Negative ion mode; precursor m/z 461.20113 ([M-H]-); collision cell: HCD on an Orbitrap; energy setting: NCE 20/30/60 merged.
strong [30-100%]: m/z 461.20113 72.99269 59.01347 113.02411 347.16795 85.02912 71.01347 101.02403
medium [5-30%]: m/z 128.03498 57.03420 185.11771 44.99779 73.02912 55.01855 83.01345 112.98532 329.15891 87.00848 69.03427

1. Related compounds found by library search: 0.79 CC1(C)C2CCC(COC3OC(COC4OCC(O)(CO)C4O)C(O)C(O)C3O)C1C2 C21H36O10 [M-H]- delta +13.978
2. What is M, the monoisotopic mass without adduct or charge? 462.2101
3. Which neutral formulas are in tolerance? C13H35ClN10O2S2 (+2.1 ppm), C19H27FN10OS (+2.2 ppm), C19H30N10S2 (-2.7 ppm), C21H34O11 (-3.7 ppm); 101 CHNOPSFCl formulas within 5 ppm
4. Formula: C21H34O11
5. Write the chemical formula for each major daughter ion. 329.15891 C16H25O7-; 113.02411 C5H5O3-; 87.00848 C3H3O3-; 73.02912 C3H5O2-; 71.01347 C3H3O2-; 59.01347 C2H3O2-; 57.03420 C3H5O-; 55.01855 C3H3O-
6. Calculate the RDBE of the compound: 5
